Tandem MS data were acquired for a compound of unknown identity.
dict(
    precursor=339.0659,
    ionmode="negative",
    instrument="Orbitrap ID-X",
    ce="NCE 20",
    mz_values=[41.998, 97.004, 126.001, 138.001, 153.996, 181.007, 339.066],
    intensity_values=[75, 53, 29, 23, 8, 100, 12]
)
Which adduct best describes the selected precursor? [M-H]-. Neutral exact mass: 340.0742. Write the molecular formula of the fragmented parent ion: C15H11N6O2S-. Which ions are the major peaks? 41.998 CNO-. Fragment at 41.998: CNO-. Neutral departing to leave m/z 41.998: C14H11N5OS. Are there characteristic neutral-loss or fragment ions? 41.998 = cyanate. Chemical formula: C15H12N6O2S. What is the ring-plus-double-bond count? 13. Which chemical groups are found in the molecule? amide, benzene ring, thiophene. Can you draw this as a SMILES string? Cn1nnc2ccc(-c3noc(CNC(=O)c4cccs4)n3)cc21.
